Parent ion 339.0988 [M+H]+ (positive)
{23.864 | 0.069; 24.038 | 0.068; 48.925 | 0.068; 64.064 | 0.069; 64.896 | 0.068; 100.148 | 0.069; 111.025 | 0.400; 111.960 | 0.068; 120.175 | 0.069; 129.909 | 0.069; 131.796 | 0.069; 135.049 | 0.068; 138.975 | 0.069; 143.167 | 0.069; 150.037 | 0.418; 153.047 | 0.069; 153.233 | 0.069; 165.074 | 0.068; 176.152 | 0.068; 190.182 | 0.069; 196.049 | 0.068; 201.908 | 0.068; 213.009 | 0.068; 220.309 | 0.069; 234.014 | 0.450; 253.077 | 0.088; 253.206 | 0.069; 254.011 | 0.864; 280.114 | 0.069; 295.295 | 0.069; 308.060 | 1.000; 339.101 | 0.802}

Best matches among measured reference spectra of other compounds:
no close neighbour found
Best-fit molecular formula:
C13H17F3N2O3S
Can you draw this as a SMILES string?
CNC1CCN(S(=O)(=O)c2ccccc2OC(F)(F)F)CC1
Which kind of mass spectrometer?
Bruker timsTOF Pro 2
Which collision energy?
20/40/60 eV combined
CCS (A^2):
245.6
